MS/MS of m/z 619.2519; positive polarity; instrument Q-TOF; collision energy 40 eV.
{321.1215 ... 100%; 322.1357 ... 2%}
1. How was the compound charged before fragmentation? [2M+Na]+
2. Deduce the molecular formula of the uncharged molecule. C17H18N2O3
3. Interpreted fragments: 321.1215 C17H18N2NaO3+
